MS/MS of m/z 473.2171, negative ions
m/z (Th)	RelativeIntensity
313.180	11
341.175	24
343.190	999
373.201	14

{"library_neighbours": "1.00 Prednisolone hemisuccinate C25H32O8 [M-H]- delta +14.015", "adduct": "[M-H]-", "formula": "C26H34O8", "fragments": "343.190 C21H27O4-", "smiles": "C(CC(=O)O)C(=O)OCC(=O)C1(O)CCC2C3CC(C)C4=CC(=O)C=CC4(C)C3C(O)CC21C", "name": "Methylprednisolone hemisuccinate", "instrument": "Orbitrap ID-X", "collision_energy": "20% (normalized)"}
